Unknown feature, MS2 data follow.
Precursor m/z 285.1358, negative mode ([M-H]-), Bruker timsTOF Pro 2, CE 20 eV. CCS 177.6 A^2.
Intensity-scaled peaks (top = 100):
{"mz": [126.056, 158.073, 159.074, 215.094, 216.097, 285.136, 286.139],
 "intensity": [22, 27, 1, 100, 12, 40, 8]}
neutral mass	286.1430
precursor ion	C15H17N4O2-
fragments	215.094 C11H11N4O-; 158.073 C9H8N3-; 126.056 C6H8NO2-
formula	C15H18N4O2
groups	amide, benzene ring, pyrazole
smiles	CCCC(=O)NCC(=O)Nc1ccn(-c2ccccc2)n1
